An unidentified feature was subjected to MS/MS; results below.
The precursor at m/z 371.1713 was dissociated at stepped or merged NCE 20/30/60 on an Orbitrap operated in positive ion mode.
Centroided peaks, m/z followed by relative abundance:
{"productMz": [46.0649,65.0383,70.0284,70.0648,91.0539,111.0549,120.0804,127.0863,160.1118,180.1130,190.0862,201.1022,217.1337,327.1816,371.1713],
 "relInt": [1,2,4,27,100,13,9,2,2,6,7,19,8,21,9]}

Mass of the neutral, [M+H]+ basis: 371.1713 - 1.0073 = 370.1640 Da
Neutral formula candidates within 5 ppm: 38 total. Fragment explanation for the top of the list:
C19H22N4O4 -0.2 ppm, 100%
C14H23ClN8O2 +2.1 ppm, 100%
C13H23N8O3P +2.6 ppm, 100%
Coverage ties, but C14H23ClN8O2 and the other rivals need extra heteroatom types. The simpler C19H22N4O4 is right (-0.2 ppm; RDBE 11).
Given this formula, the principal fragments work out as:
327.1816 C18H23N4O2+, loss of carbon dioxide (CO2)
217.1337 C13H17N2O+, loss of C6H6N2O3
201.1022 C12H13N2O+, loss of C7H10N2O3
120.0804 C8H10N+, loss of C11H13N3O4
111.0549 C5H7N2O+, loss of C14H16N2O3
91.0539 C7H7+, loss of C12H16N4O4; benzyl/tropylium
70.0648 C4H8N+, loss of C15H15N3O4; pyrrolinium (proline/pyrrolidine immonium)
Substructure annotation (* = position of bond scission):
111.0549 *Oc1ccnc(C)n1
91.0539 *Cc1ccccc1
70.0648 *C1CCN(*)C1
Formula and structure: C19H22N4O4; Cc1nccc(OC2CCN(C(=O)CNC(=O)OCc3ccccc3)C2)n1
